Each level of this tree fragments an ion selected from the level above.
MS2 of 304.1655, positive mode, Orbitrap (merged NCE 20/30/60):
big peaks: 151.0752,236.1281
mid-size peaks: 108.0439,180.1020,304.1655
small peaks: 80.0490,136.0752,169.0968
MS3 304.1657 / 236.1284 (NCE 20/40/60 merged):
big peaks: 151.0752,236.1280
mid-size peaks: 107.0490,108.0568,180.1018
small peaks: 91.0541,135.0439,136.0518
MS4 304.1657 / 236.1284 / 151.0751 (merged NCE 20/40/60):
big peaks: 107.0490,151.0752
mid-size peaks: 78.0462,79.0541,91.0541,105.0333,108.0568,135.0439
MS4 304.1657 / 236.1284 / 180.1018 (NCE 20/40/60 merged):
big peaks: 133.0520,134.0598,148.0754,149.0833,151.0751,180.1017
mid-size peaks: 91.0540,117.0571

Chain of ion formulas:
C16H22N3O3+, minus C3H4N2 gives C13H18NO3+, minus C4H7NO gives C9H11O2+
C16H22N3O3+, minus C3H4N2 gives C13H18NO3+, minus C3H4O gives C10H14NO2+
1. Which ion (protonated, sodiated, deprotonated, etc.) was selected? [M+H]+
2. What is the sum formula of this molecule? C16H21N3O3
3. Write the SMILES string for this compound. COc1ccc(CC(=O)NCCCn2ccnc2)cc1OC
